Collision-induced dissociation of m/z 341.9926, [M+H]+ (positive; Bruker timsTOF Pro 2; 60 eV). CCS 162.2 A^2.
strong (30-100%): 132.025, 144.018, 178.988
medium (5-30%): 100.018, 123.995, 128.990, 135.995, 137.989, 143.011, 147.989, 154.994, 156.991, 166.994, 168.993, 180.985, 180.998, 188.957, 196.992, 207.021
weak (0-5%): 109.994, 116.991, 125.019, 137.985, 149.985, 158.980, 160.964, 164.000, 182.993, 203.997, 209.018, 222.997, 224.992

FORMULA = C10H7ClF3N3O3S
SMILES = Cc1nc(NS(=O)(=O)c2ccc(Cl)cc2C(F)(F)F)no1
NAME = 4-chloro-N-(5-methyl-1,2,4-oxadiazol-3-yl)-2-(trifluoromethyl)benzene-1-sulfonamide
